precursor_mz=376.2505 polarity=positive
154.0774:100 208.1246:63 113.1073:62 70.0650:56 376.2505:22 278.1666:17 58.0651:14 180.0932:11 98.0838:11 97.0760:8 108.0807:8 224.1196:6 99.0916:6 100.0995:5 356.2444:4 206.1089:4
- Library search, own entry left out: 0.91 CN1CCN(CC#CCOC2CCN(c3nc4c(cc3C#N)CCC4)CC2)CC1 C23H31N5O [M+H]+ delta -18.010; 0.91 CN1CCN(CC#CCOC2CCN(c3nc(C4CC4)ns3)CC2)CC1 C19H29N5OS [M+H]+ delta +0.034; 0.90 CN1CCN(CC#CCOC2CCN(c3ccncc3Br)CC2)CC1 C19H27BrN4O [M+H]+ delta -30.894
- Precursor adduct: [M+H]+
- Possible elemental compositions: C20H30FN5O (-0.6 ppm), C22H34ClN3 (-2.4 ppm), C23H29N5 (+2.5 ppm), C15H33N7O2S (+4.2 ppm); 11 CHNOPSFCl formulas within 5 ppm
- Chemical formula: C20H30FN5O
- Main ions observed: 278.1666 C15H21FN3O+, 208.1246 C11H15FN3+, 180.0932 C9H11FN3+, 154.0774 C7H9FN3+, 113.1073 C6H13N2+, 98.0838 C5H10N2+, 70.0650 C4H8N+, 58.0651 C3H8N+
- Which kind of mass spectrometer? Orbitrap ID-X
- Which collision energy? NCE 45
